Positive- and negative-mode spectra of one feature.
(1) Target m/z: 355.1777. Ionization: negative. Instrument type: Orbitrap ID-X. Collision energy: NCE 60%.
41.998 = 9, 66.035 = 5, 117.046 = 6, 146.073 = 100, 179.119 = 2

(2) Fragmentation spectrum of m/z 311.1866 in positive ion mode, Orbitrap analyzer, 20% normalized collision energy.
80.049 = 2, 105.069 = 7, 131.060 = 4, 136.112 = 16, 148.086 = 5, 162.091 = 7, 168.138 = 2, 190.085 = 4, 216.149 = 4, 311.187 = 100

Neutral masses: 310.1795 from 355.1777 as [M+HCOO]-, 310.1793 from 311.1866 as [M+H]+.
1. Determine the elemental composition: C18H22N4O
2. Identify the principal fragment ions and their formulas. from the [M+H]+ precursor, 216.149 C13H18N3+, 162.091 C10H12NO+, 148.086 C8H10N3+, 136.112 C9H14N+, 105.069 C8H9+
3. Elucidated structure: n1(C(CC(C)C)C(=O)NCc2nc3ccccc3[nH]2)cccc1
4. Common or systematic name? N-(1H-benzimidazol-2-ylmethyl)-4-methyl-2-(1H-pyrrol-1-yl)pentanamide
